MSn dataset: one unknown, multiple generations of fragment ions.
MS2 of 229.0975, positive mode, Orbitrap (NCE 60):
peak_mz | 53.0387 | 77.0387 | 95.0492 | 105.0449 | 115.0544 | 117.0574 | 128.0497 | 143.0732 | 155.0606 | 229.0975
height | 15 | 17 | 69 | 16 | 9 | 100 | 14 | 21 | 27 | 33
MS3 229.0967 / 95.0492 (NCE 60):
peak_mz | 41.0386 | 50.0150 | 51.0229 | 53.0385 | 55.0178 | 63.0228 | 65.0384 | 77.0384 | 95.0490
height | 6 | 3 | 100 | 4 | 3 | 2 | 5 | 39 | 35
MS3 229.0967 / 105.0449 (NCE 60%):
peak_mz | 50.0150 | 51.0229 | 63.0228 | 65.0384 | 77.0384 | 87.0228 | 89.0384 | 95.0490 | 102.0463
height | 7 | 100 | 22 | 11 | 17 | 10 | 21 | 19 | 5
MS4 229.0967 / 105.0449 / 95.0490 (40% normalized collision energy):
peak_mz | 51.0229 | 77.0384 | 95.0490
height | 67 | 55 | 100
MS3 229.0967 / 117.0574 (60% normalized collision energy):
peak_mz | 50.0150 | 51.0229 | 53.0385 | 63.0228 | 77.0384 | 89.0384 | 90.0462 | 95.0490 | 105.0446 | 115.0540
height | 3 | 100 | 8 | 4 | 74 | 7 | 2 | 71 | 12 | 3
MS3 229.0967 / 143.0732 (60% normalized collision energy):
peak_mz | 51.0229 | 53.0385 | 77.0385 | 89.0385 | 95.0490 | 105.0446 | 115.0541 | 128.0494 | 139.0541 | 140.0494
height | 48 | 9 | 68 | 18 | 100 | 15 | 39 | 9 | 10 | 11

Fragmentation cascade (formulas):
C13H13N2O2+, minus C7H8O2 gives C6H5N2+
1. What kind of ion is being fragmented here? [M+H]+
2. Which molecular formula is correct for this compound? C13H12N2O2
3. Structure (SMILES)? O=C(O)c1nn(-c2ccccc2)c2c1CCC2
